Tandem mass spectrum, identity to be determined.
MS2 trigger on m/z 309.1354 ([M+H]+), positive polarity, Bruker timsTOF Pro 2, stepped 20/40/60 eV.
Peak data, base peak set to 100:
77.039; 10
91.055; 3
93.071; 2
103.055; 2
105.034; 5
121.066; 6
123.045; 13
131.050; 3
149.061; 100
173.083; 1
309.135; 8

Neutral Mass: 308.1273
Precursor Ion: C17H17N4O2+
Fragments: 149.061 C9H9O2+, 123.045 C7H7O2+, 121.066 C8H9O+, 105.034 C7H5O+, 77.039 C6H5+
Formula: C17H16N4O2
Smiles: CN(Cc1ccc2c(c1)OCCO2)c1ccc2nccnc2n1
